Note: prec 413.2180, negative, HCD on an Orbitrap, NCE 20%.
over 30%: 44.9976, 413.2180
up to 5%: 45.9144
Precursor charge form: [M+HCOO]-
Exact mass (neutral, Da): 368.2199
Anyone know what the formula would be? C20H32O6
npclassifier: Terpenoids / Diterpenoids
Which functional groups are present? alcohol; epoxide
Putative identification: Rhodojaponin III
Elucidated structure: CC1(O)CC23CC(O)C4(O)C(C5OC5C4(C)C)C(C)(O)C2CCC1C3O
